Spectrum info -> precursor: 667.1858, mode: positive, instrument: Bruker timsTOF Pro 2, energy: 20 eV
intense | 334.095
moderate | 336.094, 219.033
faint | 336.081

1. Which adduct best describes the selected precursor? [2M+H]+
2. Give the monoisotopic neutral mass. 333.0880
3. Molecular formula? C16H16ClN3O3
4. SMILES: Cc1nn(-c2ccc(Cl)cc2)cc1C(=O)N1CCCC1C(=O)O
